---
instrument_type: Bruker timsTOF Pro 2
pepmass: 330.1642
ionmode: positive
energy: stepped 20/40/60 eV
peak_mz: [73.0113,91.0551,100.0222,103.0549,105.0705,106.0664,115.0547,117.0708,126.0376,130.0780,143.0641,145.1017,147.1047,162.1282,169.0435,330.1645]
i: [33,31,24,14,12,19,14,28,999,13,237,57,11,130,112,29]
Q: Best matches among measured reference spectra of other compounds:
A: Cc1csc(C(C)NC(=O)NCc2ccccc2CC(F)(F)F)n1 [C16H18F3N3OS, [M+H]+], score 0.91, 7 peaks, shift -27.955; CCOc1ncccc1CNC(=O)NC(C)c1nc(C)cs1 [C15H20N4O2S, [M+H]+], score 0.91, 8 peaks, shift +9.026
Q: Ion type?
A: [M+H]+
Q: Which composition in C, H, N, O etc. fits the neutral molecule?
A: C18H23N3OS
Q: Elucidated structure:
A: Cc1csc(C(C)NC(=O)NC2(c3ccccc3)CC2(C)C)n1
Q: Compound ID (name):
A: 3-(2,2-dimethyl-1-phenylcyclopropyl)-1-[1-(4-methyl-1,3-thiazol-2-yl)ethyl]urea
